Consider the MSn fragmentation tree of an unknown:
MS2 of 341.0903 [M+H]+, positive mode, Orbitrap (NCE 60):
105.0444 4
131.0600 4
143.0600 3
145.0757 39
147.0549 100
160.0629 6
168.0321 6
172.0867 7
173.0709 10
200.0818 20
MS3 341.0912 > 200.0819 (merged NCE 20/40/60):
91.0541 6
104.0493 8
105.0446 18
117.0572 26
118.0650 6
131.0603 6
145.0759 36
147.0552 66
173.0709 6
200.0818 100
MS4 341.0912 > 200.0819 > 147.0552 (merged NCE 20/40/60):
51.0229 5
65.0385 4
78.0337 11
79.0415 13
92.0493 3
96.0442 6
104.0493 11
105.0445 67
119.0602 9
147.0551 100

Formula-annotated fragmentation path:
C16H14ClN6O+ -(C5H4ClN3)-> C11H10N3O+ -(C3H3N)-> C8H7N2O+
formula	C16H13ClN6O
smiles	O=c1ccc(-c2ccncc2)nn1C1CN(c2ncc(Cl)cn2)C1
